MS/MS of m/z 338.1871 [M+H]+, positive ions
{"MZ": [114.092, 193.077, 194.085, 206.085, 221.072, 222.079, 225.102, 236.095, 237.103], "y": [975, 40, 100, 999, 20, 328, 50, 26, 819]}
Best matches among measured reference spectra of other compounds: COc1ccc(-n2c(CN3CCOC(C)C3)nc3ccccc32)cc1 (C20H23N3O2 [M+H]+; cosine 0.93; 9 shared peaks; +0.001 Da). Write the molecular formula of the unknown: C20H23N3O2. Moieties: methoxy, tertiary amine, benzene ring, morpholine, imidazole. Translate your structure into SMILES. COc1ccc(-n2c(CN3CCOCC3C)nc3ccccc32)cc1. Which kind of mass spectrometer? Bruker timsTOF Pro 2. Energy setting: 40 eV. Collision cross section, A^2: 185.4.
